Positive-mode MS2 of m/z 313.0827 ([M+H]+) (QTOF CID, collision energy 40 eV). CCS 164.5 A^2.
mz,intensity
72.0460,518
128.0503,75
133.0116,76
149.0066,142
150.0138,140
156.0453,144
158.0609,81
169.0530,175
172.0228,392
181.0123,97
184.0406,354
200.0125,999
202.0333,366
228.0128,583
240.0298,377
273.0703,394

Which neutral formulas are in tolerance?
C14H14F2N2O2S (+3.3 ppm), C11H13ClN6O3 (+5.3 ppm), C8H17ClN6O3S (-5.5 ppm), C11H18F2N2O2S2 (-7.5 ppm), C7H17ClF3N4O2P (+7.8 ppm); 71 CHNOPSFCl formulas within 10 ppm
Chemical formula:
C14H14F2N2O2S
Fragment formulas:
273.0703 C14H13N2O2S+, 240.0298 C11H8F2NOS+, 228.0128 C12H6NO2S+, 72.0460 C3H6NO+
Annotated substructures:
amide, benzene ring, thiazole
Top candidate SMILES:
CN(C)C(=O)Cc1nc(-c2ccccc2OC(F)F)cs1
